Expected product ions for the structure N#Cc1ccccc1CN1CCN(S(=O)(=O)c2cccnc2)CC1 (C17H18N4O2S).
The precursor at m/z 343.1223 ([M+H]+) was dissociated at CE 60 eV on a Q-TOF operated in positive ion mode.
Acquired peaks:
strong (>30%): 116.050
medium (5-30%): 89.039 143.061 159.092
weak (<5%): 83.061 84.068 118.065 145.076 156.068
Collision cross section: 180.2
